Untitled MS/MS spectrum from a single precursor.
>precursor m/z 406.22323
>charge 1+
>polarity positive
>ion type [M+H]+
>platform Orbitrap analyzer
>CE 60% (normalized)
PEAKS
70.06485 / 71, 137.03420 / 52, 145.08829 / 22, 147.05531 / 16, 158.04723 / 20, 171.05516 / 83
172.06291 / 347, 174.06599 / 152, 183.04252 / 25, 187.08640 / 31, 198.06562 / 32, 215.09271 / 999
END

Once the [M+H]+ adduct is accounted for, M = 406.22323 - 1.0073 = 405.2160 Da.
Taking C23H27N5O2 from the 34 candidates at 5 ppm (-1.3 ppm error, RDBE 13).
Main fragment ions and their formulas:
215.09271 C11H11N4O+, loss of C12H17NO
198.06562 C11H8N3O+, loss of C12H20N2O
187.08640 C11H11N2O+, loss of C12H17N3O
174.06599 C9H8N3O+, loss of C14H20N2O
171.05516 C10H7N2O+, loss of C13H21N3O
70.06485 C4H8N+, loss of C19H20N4O2; pyrrolinium (proline/pyrrolidine immonium)
Parts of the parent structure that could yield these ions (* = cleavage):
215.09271 *C(=O)Nc1ccc(-n2nc(C)cc2C)nc1
70.06485 *C1CCCN1*
The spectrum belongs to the C23H27N5O2 compound COc1cccc(CC2CCCN2C(=O)Nc2ccc(-n3nc(C)cc3C)nc2)c1.
